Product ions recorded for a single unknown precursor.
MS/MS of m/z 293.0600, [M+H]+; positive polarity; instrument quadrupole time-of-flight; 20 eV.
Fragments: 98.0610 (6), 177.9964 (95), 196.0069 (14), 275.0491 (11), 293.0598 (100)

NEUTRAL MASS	292.0518
FRAGMENTS	275.0491 C13H11N2O3S+; 196.0069 C8H6NO3S+; 177.9964 C8H4NO2S+; 98.0610 C5H8NO+
FORMULA	C13H12N2O4S
RDBE	9
GROUPS	carboxylic acid; amide; pyrrolidine; furan; thiazole
SMILES	O=C(O)C1CCN(C(=O)c2csc(-c3ccoc3)n2)C1
